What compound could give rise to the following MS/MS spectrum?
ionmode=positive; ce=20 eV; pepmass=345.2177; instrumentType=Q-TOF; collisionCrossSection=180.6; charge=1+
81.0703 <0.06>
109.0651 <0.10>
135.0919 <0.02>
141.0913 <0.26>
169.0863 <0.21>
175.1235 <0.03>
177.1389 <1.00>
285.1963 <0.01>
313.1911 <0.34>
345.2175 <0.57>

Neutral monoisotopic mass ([M+H]+): 345.2177 - 1.0073 = 344.2104 Da
27 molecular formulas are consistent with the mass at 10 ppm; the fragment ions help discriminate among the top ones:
C13H28N8OS -0.7 ppm, 99%
C20H28N2O3 +1.3 ppm, 100%
C17H29FN2O4 -2.1 ppm, 98%
C14H29N6O2P +4.2 ppm, 100%
C13H25FN8O2 +5.7 ppm, 90%
Coverage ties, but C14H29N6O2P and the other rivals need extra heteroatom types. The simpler C20H28N2O3 is right (+1.3 ppm; RDBE 8).
Fragment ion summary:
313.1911 C19H25N2O2+, loss of methanol (CH4O)
177.1389 C11H17N2+, loss of C9H12O3
169.0863 C9H13O3+, loss of C11H16N2
141.0913 C8H13O2+, loss of C12H16N2O
109.0651 C7H9O+, loss of C13H20N2O2
Give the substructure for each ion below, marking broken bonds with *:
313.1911 *C(=O)C1CCC(C(=O)N2c3ccccc3N(C)CCC2C)CC1
177.1389 *N1c2ccccc2N(C)CCC1C
169.0863 *C(=O)C1CCC(C(=O)OC)CC1
141.0913 *C1CCC(C(=O)OC)CC1
Verdict: COC(=O)C1CCC(C(=O)N2c3ccccc3N(C)CCC2C)CC1 (formula C20H28N2O3).
The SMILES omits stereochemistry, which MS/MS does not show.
